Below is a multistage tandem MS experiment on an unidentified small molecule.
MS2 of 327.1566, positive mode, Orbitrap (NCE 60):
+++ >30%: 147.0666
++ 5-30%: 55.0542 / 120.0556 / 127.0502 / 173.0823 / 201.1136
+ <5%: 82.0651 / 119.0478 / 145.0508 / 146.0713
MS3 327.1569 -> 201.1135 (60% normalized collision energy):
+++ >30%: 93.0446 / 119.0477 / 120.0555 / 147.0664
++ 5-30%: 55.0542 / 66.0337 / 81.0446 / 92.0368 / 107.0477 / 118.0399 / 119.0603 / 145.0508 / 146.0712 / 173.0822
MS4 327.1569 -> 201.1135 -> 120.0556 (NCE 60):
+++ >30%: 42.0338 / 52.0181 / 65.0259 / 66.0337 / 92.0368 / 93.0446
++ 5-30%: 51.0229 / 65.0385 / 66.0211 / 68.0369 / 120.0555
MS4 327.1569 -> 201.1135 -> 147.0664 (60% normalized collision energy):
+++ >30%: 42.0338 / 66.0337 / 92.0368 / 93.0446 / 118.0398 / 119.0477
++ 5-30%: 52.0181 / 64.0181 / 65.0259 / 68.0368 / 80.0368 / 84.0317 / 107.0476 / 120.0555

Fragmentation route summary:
C16H19N6O2+ -(C5H6N2O2)-> C11H13N4+ -(C5H7N)-> C6H6N3+
C16H19N6O2+ -(C5H6N2O2)-> C11H13N4+ -(C4H6)-> C7H7N4+
Adduct: [M+H]+
Formula: C16H18N6O2
Smiles: O(c1ncc(OC)cn1)C1CCN(c2ccc3nccn3n2)CC1
